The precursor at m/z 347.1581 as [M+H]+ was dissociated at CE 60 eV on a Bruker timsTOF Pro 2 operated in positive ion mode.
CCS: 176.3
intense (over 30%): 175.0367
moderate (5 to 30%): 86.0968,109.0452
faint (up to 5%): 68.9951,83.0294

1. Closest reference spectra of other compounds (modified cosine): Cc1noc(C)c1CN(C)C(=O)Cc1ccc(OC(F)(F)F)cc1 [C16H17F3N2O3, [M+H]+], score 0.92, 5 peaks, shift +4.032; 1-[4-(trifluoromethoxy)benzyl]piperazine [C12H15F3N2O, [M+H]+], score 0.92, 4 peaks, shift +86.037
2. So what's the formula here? C16H21F3N2O3
3. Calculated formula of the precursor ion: C16H22F3N2O3+
4. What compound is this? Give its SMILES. CNC(=O)C(CC(C)C)NC(=O)Cc1ccc(OC(F)(F)F)cc1
